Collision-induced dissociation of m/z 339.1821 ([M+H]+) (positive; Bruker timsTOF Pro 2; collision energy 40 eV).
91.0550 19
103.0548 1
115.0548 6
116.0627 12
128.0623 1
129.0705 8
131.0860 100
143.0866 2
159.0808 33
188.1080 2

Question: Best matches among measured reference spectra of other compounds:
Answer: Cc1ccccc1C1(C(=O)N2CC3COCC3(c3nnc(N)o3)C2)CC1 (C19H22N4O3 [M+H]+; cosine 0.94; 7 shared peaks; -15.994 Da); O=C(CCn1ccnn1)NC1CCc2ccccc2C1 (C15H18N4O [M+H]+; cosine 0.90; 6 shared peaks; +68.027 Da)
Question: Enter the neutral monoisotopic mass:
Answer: 338.1743
Question: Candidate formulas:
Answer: C11H24ClFN8O (+0.8 ppm), C19H22N4O2 (+1.6 ppm), C14H23ClN8 (+4.1 ppm), C13H27ClN4O4 (+8.1 ppm); 38 CHNOPSFCl formulas within 10 ppm
Question: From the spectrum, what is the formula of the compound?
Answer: C19H22N4O2
Question: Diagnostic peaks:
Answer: 91.0550 = benzyl/tropylium
Question: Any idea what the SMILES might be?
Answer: c1c(C)ccc(C2CC2)c1C(=O)N1CCC(c2cc(O)nc(N)n2)C1
